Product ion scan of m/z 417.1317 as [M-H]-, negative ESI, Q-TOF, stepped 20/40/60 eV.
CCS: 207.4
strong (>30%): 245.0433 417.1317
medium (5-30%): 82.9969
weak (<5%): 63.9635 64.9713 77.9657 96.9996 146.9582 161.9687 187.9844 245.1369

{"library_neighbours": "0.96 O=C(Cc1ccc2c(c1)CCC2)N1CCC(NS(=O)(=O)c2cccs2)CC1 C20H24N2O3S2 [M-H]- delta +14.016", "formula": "C21H26N2O3S2", "groups": "amide; sulfonamide; benzene ring; piperidine; thiophene", "smiles": "O=C(Cc1ccc2c(c1)CCCC2)N1CCC(NS(=O)(=O)c2cccs2)CC1"}
